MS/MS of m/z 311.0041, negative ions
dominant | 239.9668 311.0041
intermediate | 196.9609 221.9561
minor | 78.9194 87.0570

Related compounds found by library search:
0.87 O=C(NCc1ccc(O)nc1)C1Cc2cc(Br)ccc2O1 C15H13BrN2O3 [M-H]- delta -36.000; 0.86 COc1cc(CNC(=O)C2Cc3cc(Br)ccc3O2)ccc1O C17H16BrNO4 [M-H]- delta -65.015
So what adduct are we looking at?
[M-H]-
Write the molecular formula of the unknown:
C12H13BrN2O3
Key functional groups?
amide; benzene ring; aryl bromide
Assigned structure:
NC(=O)CCNC(=O)C1Cc2cc(Br)ccc2O1
Which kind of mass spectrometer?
Bruker timsTOF Pro 2
Energy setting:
20 eV
Collision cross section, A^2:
160.1
